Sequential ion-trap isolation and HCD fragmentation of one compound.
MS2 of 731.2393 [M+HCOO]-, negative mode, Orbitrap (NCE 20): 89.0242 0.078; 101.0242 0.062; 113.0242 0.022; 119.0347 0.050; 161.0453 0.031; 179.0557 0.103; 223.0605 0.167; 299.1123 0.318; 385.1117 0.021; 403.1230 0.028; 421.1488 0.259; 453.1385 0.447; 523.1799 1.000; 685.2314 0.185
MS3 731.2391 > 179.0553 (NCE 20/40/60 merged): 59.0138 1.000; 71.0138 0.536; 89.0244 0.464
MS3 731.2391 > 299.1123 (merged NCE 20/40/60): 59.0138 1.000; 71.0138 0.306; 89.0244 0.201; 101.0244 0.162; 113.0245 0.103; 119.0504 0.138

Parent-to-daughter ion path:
C32H43O19- -(C26H32O13)-> C6H11O6-
C32H43O19- -(C18H24O12)-> C14H19O7-
- Give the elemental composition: C31H42O17
- Molecular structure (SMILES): CC=C1C(OC2OC(CO)C(O)C(O)C2O)OC=C(C(=O)OC)C1CC(=O)OCC1OC(OCCc2ccc(O)cc2)C(O)C(O)C1O
- What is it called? Nuezhenide
